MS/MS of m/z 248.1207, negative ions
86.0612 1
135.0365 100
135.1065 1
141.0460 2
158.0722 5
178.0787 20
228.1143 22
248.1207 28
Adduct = [M-H]-
Candidate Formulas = C13H16FN3O (+0.9 ppm), C15H20ClN (-1.8 ppm), C10H17F2N3O2 (-3.6 ppm), C16H15N3 (+5.5 ppm), C13H19N3S (-8.0 ppm); 10 CHNOPSFCl formulas within 10 ppm
Formula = C13H16FN3O
Fragments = 228.1143 C13H14N3O-, 178.0787 C9H9FN3-, 158.0722 C9H8N3-, 135.0365 C7H4FN2-
Neutral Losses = FH (hydrogen fluoride) to 228.1143
Groups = amide; aniline nitrogen; nitrile; benzene ring; aryl fluoride
Smiles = CC(C)C(=O)NCCNc1ccc(C#N)cc1F
Name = N-{2-[(4-cyano-2-fluorophenyl)amino]ethyl}-2-methylpropanamide
Instrument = Bruker timsTOF Pro 2
Collision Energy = 20 eV
Ccs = 160.3
